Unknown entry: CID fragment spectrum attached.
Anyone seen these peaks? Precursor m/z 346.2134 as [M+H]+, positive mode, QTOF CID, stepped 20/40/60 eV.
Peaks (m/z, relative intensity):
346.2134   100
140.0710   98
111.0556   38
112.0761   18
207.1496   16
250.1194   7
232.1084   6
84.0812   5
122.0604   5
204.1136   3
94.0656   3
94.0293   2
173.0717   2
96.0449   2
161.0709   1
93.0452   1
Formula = C19H27N3O3
Name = N-[3-(cyclohexylmethoxy)pyridin-2-yl]-1-methyl-2-oxopiperidine-4-carboxamide
Smiles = CN1CCC(C(=O)Nc2ncccc2OCC2CCCCC2)CC1=O
